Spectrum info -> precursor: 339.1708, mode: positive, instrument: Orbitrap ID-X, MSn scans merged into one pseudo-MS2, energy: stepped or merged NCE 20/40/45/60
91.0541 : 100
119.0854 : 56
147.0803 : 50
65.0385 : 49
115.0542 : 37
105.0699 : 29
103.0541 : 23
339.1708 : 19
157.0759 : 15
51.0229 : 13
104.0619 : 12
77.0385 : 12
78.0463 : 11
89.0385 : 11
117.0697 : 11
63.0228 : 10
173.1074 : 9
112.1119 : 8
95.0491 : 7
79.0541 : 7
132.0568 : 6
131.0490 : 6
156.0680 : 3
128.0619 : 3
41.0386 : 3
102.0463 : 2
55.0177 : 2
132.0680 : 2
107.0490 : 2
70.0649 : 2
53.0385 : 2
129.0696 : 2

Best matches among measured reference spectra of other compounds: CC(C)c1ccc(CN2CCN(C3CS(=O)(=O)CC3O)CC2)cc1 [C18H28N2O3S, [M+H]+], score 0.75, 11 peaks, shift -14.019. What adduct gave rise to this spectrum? [M+H]+. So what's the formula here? C20H22N2O3. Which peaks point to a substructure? 77.0385 = phenyl. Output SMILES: CC(=O)OC(COc1cccc(C)c1)Cn1c(C)nc2ccccc21.
